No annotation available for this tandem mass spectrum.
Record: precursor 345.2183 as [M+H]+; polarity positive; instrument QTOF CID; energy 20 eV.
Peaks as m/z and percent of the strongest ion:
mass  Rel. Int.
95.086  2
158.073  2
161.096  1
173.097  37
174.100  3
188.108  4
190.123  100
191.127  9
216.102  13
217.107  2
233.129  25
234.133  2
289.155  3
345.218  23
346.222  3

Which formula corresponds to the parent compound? C20H28N2O3. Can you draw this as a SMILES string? CCC1CC(NC(=O)N2Cc3ccc(OC)cc3C3(CC3)C2)CCO1.
